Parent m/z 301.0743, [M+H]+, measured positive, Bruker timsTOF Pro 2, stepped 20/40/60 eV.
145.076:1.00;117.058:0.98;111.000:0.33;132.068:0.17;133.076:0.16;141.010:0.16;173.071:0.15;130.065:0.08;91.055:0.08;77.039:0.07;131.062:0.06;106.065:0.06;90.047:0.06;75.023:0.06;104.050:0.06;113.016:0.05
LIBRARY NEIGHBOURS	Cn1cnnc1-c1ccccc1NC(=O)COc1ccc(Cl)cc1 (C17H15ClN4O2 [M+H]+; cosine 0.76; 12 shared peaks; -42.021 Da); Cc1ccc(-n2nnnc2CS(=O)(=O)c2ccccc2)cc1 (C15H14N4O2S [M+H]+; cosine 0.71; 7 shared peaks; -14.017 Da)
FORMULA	C16H13ClN2O2
FRAGMENTS	173.071 C10H9N2O+; 145.076 C9H9N2+; 141.010 C7H6ClO+; 133.076 C8H9N2+; 132.068 C8H8N2+; 130.065 C9H8N+; 117.058 C8H7N+; 111.000 C6H4Cl+
SMILES	N#CCc1ccccc1NC(=O)COc1cccc(Cl)c1
